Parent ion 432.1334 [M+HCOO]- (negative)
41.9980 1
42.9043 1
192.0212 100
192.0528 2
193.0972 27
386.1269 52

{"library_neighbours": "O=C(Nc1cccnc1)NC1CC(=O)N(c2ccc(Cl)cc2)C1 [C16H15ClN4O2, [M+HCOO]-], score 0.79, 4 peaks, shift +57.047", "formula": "C20H22ClN3O3", "groups": "lactam; alcohol; urea; benzene ring; aryl chloride", "smiles": "O=C(NC1CC(=O)N(c2ccc(Cl)cc2)C1)N(CCO)Cc1ccccc1", "instrument": "Orbitrap ID-X", "collision_energy": "NCE 15%"}
